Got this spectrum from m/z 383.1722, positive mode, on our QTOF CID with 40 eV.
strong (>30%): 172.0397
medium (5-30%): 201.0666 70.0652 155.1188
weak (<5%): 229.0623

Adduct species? [M+H]+. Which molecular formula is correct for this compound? C20H22N4O4. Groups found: amide, benzene ring, pyridine, pyrrolidine. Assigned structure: O=C(NCC(=O)N1CCCC1C(=O)NC1CC1)c1cnc2ccccc2c1O.
